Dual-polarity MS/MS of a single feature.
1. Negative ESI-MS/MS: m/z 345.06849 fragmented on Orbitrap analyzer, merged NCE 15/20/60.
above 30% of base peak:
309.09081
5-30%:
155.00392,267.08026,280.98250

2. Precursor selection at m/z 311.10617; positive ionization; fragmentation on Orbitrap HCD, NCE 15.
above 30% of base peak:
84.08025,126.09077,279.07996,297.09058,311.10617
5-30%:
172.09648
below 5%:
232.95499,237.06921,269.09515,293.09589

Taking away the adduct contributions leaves 310.0991 from 345.06849 as [M+Cl]-, 310.0989 from 311.10617 as [M+H]+.
{"formula": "C14H18N2O4S", "fragments": "from the [M+H]+ precursor, 297.09058 C13H17N2O4S+, 279.07996 C13H15N2O3S+, 237.06921 C11H13N2O2S+, 126.09077 C7H12NO+, 84.08025 C5H10N+", "smiles": "COC(=O)c1csc(NC(=O)C2(C)CCN(C(C)=O)C2)c1"}
